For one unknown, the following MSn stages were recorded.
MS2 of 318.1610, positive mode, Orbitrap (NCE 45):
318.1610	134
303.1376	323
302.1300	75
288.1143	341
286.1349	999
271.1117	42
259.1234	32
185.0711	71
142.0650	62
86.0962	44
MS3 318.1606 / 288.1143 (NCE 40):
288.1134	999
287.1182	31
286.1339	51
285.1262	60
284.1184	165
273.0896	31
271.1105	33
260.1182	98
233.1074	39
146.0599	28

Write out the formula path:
C20H20N3O+, minus C2H6 gives C18H14N3O+
Q: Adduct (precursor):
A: [M+H]+
Q: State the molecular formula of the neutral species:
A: C20H19N3O
Q: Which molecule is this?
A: Obatoclax
Q: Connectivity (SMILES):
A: COc1cc(=C2C=c3ccccc3=N2)[nH]c1=Cc1[nH]c(C)cc1C
